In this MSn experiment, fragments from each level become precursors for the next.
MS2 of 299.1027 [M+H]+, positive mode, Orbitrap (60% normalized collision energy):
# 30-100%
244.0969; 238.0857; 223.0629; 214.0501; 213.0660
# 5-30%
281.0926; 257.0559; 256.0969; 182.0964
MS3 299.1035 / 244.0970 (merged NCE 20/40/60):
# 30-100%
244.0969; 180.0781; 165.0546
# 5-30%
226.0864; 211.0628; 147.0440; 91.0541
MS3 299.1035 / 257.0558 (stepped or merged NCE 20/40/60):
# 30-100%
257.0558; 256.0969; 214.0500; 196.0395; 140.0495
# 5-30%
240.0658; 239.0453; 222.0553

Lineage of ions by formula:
C16H15N2O4+, minus C2HNO gives C14H14NO3+
C16H15N2O4+, minus C3H6 gives C13H9N2O4+
{"formula": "C16H14N2O4", "class": "1-benzopyrans", "smiles": "CC(C)c1ccc2oc3nc(N)c(C(=O)O)cc3c(=O)c2c1", "name": "amlexanox"}
